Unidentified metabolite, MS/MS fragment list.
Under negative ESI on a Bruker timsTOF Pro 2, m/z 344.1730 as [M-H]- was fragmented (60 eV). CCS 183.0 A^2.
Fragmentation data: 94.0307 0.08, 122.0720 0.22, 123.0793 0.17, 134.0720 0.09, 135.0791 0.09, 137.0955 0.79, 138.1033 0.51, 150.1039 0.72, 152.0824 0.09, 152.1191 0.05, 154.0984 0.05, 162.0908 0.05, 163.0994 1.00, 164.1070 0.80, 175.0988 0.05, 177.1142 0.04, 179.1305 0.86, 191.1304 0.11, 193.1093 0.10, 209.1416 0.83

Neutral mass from [M-H]-: 344.1730 + 1.0073 = 345.1803 Da.
A 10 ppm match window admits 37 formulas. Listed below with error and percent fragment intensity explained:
C17H23N5O3 +0.5 ppm, 100%
C14H24FN5O4 -2.8 ppm, 100%
C12H24ClN9O +3.0 ppm, 100%
C13H27N7S2 +9.7 ppm, 100%
No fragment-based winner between C17H23N5O3 and C13H27N7S2; C17H23N5O3 is assigned (+0.5 ppm, RDBE 9).
Top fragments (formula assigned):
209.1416 C10H17N4O-, loss of C7H5NO2
191.1304 C10H15N4-, loss of C7H7NO3
179.1305 C9H15N4-, loss of C8H7NO3
163.0994 C8H11N4-, loss of C9H11NO3
150.1039 C8H12N3-, loss of C9H10N2O3
138.1033 C7H12N3-, loss of C10H10N2O3
122.0720 C6H8N3-, loss of C11H14N2O3
ID: CC(C)(C)c1n[nH]c(C2CN(C(=O)Cn3ccccc3=O)CCO2)n1  FORMULA: C17H23N5O3
